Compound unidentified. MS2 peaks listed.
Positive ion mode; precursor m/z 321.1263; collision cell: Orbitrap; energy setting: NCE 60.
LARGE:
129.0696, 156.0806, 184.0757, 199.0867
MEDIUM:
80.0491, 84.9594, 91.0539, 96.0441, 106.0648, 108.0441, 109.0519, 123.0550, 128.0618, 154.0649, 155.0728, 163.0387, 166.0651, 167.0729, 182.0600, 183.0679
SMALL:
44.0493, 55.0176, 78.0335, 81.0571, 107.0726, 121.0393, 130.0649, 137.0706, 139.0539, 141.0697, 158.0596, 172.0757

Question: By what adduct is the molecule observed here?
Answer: [M+H]+
Question: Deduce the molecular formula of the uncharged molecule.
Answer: C16H20N2O3S
Question: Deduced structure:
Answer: CCCS(=O)(=O)N(C)Cc1cccnc1Oc1ccccc1
Question: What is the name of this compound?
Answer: N-METHYL-N-[(2-PHENOXYPYRIDIN-3-YL)METHYL]PROPANE-1-SULFONAMIDE
